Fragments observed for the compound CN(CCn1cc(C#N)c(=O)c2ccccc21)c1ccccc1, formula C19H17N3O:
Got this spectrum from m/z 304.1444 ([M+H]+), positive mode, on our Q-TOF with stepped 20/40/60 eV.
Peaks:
77.040 4.4 [C6H5+], 91.055 3.4 [C7H7+], 104.050 13.0 [C7H6N+], 117.059 6.8 [C8H7N+], 118.066 8.9 [C8H8N+], 119.074 13.7 [C8H9N+], 132.082 20.9 [C9H10N+], 134.098 100.0 [C9H12N+]
CCS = 165.0
